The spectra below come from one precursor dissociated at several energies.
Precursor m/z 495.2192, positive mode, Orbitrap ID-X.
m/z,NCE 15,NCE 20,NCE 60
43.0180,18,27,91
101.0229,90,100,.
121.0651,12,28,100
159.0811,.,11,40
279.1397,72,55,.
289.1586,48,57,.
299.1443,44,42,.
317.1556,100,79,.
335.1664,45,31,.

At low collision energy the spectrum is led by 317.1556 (C16H23F2O4+); at high energy, 121.0651 (C8H9O+) takes over.
1. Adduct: [M+H]+
2. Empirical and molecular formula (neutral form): C26H32F2O7
3. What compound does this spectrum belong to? Diflorasone diacetate
4. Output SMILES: CC(=O)OCC(=O)C1(OC(C)=O)C(C)CC2C3CC(F)C4=CC(=O)C=CC4(C)C3(F)C(O)CC21C
